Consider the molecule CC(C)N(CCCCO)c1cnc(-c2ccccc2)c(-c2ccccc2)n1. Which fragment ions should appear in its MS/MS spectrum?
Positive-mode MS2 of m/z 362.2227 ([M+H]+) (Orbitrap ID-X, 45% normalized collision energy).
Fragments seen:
# Large
55.0539 [C4H7+] / 219.0563 / 221.1068 [C15H13N2+] / 233.1070 [C16H13N2+] / 248.1180 [C16H14N3+] / 260.1187 [C17H14N3+] / 302.1651 [C20H20N3+] / 320.1756 [C20H22N3O+] / 362.2220 [C23H28N3O+]
# Medium
73.0643 [C4H9O+] / 289.1569 / 292.1806 [C19H22N3+]
